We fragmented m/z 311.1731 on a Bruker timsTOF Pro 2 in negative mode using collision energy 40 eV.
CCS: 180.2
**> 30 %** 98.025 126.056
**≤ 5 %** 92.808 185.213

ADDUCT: [M+HCOO]-
CANDIDATE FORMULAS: C13H22N4O2 (+2.3 ppm), C11H27N2O3P (-3.9 ppm), C12H26O6 (+7.4 ppm); 6 CHNOPSFCl formulas within 10 ppm
FORMULA: C13H22N4O2
FRAGMENTS: 126.056 C6H8NO2-, 98.025 C4H4NO2-
SMILES: CC(C)c1nn(C)cc1NC(=O)NC1(CO)CCC1
